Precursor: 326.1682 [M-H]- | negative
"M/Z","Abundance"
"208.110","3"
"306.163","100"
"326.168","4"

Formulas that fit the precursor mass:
C16H23F2N3O2 (-1.1 ppm), C11H24ClF2N7 (+1.5 ppm), C18H27ClFNO (-3.2 ppm); 29 CHNOPSFCl formulas within 10 ppm
What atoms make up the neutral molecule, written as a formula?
C16H23F2N3O2
Determine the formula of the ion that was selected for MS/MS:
C16H22F2N3O2-
Major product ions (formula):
306.163 C16H21FN3O2-
Proposed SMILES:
C1CC(c2nn(C)cc2C(=O)NCC2CCC(F)(F)C2)CCO1
Instrument:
Bruker timsTOF Pro 2
Which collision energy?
20 eV
Collision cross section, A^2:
181.7
